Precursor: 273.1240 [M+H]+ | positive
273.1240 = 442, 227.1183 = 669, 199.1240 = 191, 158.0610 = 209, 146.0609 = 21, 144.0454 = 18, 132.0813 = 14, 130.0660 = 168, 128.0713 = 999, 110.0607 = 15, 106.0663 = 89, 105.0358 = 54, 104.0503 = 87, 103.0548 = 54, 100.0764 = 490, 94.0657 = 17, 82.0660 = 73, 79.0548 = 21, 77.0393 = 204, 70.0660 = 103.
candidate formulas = C10H19F3N2OS (-1.1 ppm), C12H17FN2O4 (-1.9 ppm), C15H16N2O3 (+2.3 ppm), C13H18F2N2S (+3.1 ppm), C7H20N4O5S (+4.7 ppm); 27 CHNOPSFCl formulas within 10 ppm
formula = C15H16N2O3
fragments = 227.1183 C14H15N2O+, 199.1240 C13H15N2+, 158.0610 C10H8NO+, 130.0660 C9H8N+, 128.0713 C6H10NO2+, 100.0764 C5H10NO+, 77.0393 C6H5+, 70.0660 C4H8N+
groups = carboxylic acid, tertiary amine, benzene ring, pyrrolidine
smiles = O=C(O)C1CCCN1Cc1cc(-c2ccccc2)no1
name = 1-[(3-phenyl-1,2-oxazol-5-yl)methyl]pyrrolidine-2-carboxylic acid
instrument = Bruker timsTOF Pro 2
collision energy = stepped 20/40/60 eV
ccs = 167.5
